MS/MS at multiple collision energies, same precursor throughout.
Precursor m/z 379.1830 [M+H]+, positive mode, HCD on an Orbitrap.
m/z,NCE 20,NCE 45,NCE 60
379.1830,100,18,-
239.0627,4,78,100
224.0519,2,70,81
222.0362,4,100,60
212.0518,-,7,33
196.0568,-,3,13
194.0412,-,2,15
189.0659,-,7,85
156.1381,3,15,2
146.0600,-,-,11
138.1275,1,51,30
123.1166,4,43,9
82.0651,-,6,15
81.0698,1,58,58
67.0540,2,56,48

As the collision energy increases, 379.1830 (C20H25F2N2O3+) gives way to 239.0627 (C11H9F2N2O2+) as the dominant ion.
FRAGMENTS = 239.0627 C11H9F2N2O2+; 224.0519 C11H8F2NO2+; 222.0362 C11H6F2NO2+; 196.0568 C10H8F2NO+; 194.0412 C10H6F2NO+; 189.0659 C10H9N2O2+; 156.1381 C9H18NO+; 146.0600 C9H8NO+
FORMULA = C20H24F2N2O3
CLASS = Quinoline carboxamides
NAME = HPGDS inhibitor 2
SMILES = c12ccc(OC(F)F)cc1ncc(C(=O)NC1CCC(C(C)(C)O)CC1)c2
